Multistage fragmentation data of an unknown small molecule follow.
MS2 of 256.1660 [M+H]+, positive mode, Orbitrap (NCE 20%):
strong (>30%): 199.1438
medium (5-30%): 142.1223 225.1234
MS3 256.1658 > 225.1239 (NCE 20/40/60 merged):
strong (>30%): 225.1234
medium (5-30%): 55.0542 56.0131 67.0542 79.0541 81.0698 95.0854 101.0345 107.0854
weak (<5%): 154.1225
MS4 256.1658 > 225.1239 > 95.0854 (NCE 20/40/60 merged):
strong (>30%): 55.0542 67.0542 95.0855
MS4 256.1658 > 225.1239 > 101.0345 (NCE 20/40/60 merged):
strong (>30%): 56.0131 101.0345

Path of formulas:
C12H22N3O3+ -(CH5N)-> C11H17N2O3+ -(C4H6N2O3)-> C7H11+
C12H22N3O3+ -(CH5N)-> C11H17N2O3+ -(C8H12O)-> C3H5N2O2+
FORMULA	C12H21N3O3
SMILES	C1CN(C(=O)CNC(=O)NC)CC12CCOCC2
